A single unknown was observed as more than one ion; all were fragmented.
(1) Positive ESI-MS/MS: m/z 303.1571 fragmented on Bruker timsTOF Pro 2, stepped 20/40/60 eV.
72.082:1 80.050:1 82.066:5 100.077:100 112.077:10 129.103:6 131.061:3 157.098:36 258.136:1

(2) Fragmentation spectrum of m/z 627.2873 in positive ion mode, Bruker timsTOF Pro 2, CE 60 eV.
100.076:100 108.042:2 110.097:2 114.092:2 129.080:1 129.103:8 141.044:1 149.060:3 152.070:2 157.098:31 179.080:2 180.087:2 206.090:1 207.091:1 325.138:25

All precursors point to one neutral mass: 302.1498 from 303.1571 as [M+H]+; 302.1490 from 627.2873 as [2M+Na]+.
formula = C14H18N6O2
fragments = from the [M+H]+ precursor, 157.098 C7H13N2O2+; 129.103 C6H13N2O+; 112.077 C6H10NO+; 100.077 C5H10NO+; 82.066 C5H8N+
smiles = CC1OCCN(Cc2nnnn2-c2ccccc2)C1C(N)=O
name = (2R,3S)-2-methyl-4-[(1-phenyl-1H-1,2,3,4-tetrazol-5-yl)methyl]morpholine-3-carboxamide
